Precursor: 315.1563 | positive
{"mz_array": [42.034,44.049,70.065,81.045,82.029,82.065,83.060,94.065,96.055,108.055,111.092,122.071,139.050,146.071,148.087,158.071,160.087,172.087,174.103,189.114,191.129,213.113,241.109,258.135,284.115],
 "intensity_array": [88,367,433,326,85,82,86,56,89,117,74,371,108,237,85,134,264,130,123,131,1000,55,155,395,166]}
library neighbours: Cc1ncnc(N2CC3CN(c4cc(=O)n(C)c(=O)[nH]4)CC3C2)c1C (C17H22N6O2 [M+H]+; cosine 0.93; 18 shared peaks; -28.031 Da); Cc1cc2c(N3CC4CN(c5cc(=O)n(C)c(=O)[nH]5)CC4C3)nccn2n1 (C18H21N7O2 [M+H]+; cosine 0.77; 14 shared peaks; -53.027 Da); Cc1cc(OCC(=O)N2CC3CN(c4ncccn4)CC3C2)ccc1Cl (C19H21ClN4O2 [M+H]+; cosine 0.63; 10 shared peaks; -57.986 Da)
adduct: [M+H]+
neutral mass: 314.1491
formula: C15H18N6O2
diagnostic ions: 70.065 = pyrrolinium (proline/pyrrolidine immonium)
rdbe: 10
smiles: Cn1c(=O)cc(N2CC3CN(c4ccncn4)CC3C2)[nH]c1=O
instrument: Orbitrap ID-X
collision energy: 60% (normalized)
